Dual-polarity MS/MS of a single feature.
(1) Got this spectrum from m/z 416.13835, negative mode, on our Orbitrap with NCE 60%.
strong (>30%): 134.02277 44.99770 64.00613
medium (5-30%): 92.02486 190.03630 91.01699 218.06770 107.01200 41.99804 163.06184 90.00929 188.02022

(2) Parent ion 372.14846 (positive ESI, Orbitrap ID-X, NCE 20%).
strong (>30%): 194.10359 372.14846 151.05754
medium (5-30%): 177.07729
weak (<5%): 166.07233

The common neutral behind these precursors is 371.1401 from 416.13835 as [M+HCOO]-; 371.1412 from 372.14846 as [M+H]+.
{"formula": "C18H21N5O2S", "fragments": "from the [M+H]+ precursor, 194.10359 C8H12N5O+, 177.07729 C8H9N4O+, 166.07233 C6H8N5O+, 151.05754 C9H11S+", "smiles": "CCOc1nccn2c(CNC(=O)C3(c4cccs4)CCCC3)nnc12"}
